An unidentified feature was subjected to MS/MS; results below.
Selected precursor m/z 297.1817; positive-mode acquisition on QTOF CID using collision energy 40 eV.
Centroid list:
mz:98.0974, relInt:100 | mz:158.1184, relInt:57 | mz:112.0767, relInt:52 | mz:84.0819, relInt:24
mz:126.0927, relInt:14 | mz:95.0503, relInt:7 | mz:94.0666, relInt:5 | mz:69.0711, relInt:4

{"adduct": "[M+H]+", "formula": "C15H24N2O4", "rdbe": "5", "smiles": "COC(=O)C1(C)CCCN(C(=O)C2CCCCC(=O)N2)C1"}
